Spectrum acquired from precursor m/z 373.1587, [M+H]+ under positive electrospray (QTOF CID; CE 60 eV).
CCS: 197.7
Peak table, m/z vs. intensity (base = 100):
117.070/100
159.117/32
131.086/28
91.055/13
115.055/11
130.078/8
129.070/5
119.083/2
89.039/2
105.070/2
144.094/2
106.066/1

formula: C20H24N2O3S
smiles: Cc1ccc(S(N)(=O)=O)cc1C(=O)NC(C)c1ccc2c(c1)CCCC2
